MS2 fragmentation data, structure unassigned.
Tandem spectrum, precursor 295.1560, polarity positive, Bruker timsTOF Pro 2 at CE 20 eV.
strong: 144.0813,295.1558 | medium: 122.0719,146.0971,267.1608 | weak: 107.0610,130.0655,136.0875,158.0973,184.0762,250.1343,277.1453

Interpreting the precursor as [M+H]+ gives M = 295.1560 - 1.0073, i.e. 294.1487 Da.
21 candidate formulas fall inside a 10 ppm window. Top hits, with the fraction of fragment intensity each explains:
C14H19FN4O2 -1.6 ppm, 98%
C17H18N4O +2.3 ppm, 100%
C10H15FN10 +7.5 ppm, 87%
C14H22N4OS -9.2 ppm, 87%
C17H18N4O (+2.3 ppm, RDBE 11) gives the best fit to the product ions.
Peak-by-peak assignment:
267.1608 C16H19N4+, loss of carbon monoxide (CO)
146.0971 C10H12N+, loss of C7H7N3O
144.0813 C10H10N+, loss of C7H9N3O
130.0655 C9H8N+, loss of C8H11N3O
122.0719 C6H8N3+, loss of C11H11NO
Annotation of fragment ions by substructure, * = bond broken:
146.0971 *Cn1c(C)cc2ccccc21
144.0813 *Cn1c(C)cc2ccccc21
130.0655 *n1c(C)cc2ccccc21
122.0719 *N1CCc2[nH]ncc2C1
Which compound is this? 2-(2-methyl-1H-indol-1-yl)-1-{1H,4H,5H,6H,7H-pyrazolo[4,3-c]pyridin-5-yl}ethan-1-one, C17H18N4O, SMILES Cc1cc2ccccc2n1CC(=O)N1CCc2[nH]ncc2C1.
